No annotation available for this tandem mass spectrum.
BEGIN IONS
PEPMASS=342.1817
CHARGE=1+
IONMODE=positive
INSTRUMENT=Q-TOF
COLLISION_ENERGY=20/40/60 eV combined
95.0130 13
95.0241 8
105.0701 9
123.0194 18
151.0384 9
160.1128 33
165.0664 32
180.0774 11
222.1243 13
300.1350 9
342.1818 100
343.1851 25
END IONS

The [M+H]+ assignment implies a neutral mass of 342.1817 - 1.0073 = 341.1744 Da.
Only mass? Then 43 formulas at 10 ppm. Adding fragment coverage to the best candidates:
C19H23N3O3 +1.4 ppm, 86%
C16H24FN3O4 -1.9 ppm, 81%
C13H24N7O2P +4.4 ppm, 86%
C12H20FN9O2 +5.9 ppm, 81%
Tie-break: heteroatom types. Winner C19H23N3O3 (+1.4 ppm, RDBE 10); runner-up C13H24N7O2P needs more element kinds.
Main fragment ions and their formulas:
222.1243 C11H16N3O2+, loss of C8H8O
180.0774 C8H10N3O2+, loss of C11H14O
165.0664 C8H9N2O2+, loss of C11H15NO
160.1128 C11H14N+, loss of C8H10N2O3
123.0194 C5H3N2O2+, loss of C14H21NO
105.0701 C8H9+, loss of C11H15N3O3
95.0130 C5H3O2+, loss of C14H21N3O
Proposed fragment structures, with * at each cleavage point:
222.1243 *C(C)CN(*)C(=O)c1ccc(=O)n(CCC)n1
180.0774 *N(*)C(=O)c1ccc(=O)n(CCC)n1
165.0664 *C(=O)c1ccc(=O)n(CCC)n1
123.0194 *C(=O)c1ccc(=O)n(*)n1
Verdict: CCCn1nc(C(=O)N2CC(C)OC(c3ccccc3)C2)ccc1=O (formula C19H23N3O3).
